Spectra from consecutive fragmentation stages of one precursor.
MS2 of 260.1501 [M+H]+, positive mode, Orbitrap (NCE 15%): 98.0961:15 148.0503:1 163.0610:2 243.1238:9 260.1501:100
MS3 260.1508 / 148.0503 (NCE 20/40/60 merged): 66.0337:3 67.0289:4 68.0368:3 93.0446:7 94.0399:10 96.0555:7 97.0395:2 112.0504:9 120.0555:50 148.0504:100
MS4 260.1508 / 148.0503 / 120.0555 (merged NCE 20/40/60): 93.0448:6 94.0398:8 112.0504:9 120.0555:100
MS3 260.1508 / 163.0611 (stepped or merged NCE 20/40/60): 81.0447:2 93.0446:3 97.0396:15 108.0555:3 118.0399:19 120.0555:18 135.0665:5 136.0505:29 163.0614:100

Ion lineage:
C13H18N5O+, minus C6H12N2 gives C7H6N3O+, minus CO gives C6H6N3+
C13H18N5O+, minus C6H11N gives C7H7N4O+
Which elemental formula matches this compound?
C13H17N5O
Suggested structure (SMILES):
CC1NCCCC1NC(=O)c1cnc2nccn2c1
